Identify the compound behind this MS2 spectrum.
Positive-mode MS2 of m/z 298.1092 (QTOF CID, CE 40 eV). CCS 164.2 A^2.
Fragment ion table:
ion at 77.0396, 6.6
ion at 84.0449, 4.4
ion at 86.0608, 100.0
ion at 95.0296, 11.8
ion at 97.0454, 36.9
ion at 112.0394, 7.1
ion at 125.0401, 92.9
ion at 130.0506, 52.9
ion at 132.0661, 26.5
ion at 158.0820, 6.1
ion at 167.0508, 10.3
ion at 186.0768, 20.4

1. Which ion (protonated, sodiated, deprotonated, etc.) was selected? [M+H]+
2. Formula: C14H16FNO5
3. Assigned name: 4-[3-(2-fluorophenoxy)propanoyl]morpholine-2-carboxylic acid
4. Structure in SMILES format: O=C(O)C1CN(C(=O)CCOc2ccccc2F)CCO1
